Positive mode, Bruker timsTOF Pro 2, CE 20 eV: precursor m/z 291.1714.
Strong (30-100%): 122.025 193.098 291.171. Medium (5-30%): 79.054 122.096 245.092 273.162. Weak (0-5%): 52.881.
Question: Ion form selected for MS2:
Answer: [M+H]+
Question: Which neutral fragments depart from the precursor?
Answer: H2O (water) to 273.162
Question: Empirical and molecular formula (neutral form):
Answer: C16H22N2O3
Question: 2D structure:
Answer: CC1(C)CN(C(=O)c2cc[nH]c(=O)c2)CC2(CCCC2)O1
